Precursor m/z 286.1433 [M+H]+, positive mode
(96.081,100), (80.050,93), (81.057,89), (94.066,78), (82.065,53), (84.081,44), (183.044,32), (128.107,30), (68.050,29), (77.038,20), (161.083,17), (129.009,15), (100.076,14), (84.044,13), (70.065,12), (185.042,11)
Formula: C12H20ClN5O
Precursor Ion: C12H21ClN5O+
Fragments: 96.081 C6H10N+, 94.066 C6H8N+, 82.065 C5H8N+, 81.057 C5H7N+, 80.050 C5H6N+
Name: 5-chloro-N4-{[(2S,4S)-4-methoxy-1-methylpyrrolidin-2-yl]methyl}-N4-methylpyrimidine-4,6-diamine
Smiles: COC1CC(CN(C)c2ncnc(N)c2Cl)N(C)C1
Instrument: Bruker timsTOF Pro 2
Collision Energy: 60 eV
Ccs: 159.7
